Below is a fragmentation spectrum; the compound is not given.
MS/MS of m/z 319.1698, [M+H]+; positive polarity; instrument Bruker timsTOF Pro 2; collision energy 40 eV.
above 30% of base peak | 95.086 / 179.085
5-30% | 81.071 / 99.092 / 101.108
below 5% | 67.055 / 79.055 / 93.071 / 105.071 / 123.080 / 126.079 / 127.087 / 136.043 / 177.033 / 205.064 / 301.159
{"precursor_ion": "C14H27N2O4S+", "fragments": "101.108 C5H13N2+; 99.092 C5H11N2+; 95.086 C7H11+; 81.071 C6H9+; 79.055 C6H7+", "formula": "C14H26N2O4S", "groups": "amide, alcohol, sulfonamide", "smiles": "CS(=O)(=O)N1CCCN(C(=O)CC2CCCCC2O)CC1", "name": "2-[(1S,2R)-2-hydroxycyclohexyl]-1-(4-methanesulfonyl-1,4-diazepan-1-yl)ethan-1-one"}
